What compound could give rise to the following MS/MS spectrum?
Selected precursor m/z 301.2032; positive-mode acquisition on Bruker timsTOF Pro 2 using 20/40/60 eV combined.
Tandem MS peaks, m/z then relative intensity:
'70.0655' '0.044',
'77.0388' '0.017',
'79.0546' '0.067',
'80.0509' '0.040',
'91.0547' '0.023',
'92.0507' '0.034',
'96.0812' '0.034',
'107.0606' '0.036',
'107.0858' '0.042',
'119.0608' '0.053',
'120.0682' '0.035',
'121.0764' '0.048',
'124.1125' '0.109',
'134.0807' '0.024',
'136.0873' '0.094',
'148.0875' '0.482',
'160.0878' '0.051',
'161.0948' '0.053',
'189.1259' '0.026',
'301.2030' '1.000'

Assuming [M+H]+, subtracting the adduct gives 301.2032 - 1.0073 = 300.1959 Da for the neutral.
11 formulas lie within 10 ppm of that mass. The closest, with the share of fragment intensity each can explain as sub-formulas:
C14H25FN4O2 -0.8 ppm, 48%
C15H29N2O2P -2.5 ppm, 35%
C17H24N4O +3.0 ppm, 90%
C10H21FN10 +8.2 ppm, 89%
C14H28N4OS -8.2 ppm, 42%
Looks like C17H24N4O is the answer: fragments fit, +3.0 ppm, RDBE 8.
Formulas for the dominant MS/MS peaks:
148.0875 C8H10N3+, loss of C9H15NO
136.0873 C7H10N3+, loss of C10H15NO
124.1125 C8H14N+, loss of C9H11N3O
119.0608 C7H7N2+, loss of C10H18N2O
79.0546 C6H7+, loss of C11H18N4O
Candidate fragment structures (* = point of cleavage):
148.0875 *CN(*)c1ncnc2c1CCC2
136.0873 *N(*)c1ncnc2c1CCC2
119.0608 *c1ncnc2c1CCC2
Pretty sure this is CC(=O)N1CCCC1C1CCCN1c1ncnc2c1CCC2 - formula checks out as C17H24N4O.
